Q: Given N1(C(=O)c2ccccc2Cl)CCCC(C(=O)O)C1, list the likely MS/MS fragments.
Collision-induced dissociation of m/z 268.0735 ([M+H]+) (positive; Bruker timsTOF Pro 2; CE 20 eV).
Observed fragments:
138.995  100, 222.069  15, 250.064  31, 268.074  18
Collision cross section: 152.5
